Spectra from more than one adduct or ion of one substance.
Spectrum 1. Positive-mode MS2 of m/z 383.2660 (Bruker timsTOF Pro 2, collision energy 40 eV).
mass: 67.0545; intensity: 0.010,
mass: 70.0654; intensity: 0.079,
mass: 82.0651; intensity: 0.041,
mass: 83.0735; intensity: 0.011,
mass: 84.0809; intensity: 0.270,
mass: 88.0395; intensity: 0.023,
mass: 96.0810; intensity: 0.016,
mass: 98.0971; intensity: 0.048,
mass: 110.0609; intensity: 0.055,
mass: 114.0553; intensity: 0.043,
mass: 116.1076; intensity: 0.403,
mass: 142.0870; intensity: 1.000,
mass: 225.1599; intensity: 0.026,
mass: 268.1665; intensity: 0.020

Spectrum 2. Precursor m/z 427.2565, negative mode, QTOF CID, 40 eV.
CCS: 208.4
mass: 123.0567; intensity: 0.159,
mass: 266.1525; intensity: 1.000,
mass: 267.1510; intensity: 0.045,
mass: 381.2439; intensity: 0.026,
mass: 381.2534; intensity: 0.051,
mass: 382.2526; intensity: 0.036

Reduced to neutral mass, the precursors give 382.2587 from 383.2660 as [M+H]+; 382.2583 from 427.2565 as [M+HCOO]-.
{"formula": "C19H34N4O4", "fragments": "from the [M+HCOO]- precursor, 381.2534 C19H33N4O4-, 266.1525 C13H20N3O3-, 123.0567 C6H7N2O-", "smiles": "COC1CCN(C(=O)NCC2(NC(=O)N3CCC(OC)CC3)CCC2)CC1"}
